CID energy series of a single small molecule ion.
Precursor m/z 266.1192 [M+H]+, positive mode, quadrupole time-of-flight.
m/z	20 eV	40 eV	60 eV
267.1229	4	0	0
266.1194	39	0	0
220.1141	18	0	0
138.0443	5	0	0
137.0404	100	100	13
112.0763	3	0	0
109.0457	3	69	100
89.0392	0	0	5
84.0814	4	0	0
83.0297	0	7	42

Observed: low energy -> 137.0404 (C8H6FO+) base peak; high energy -> 109.0457 (C7H6F+) base peak.
1. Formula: C14H16FNO3
2. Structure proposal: N1(C(=O)c2ccc(C)c(F)c2)CCC(C)(C(=O)O)C1
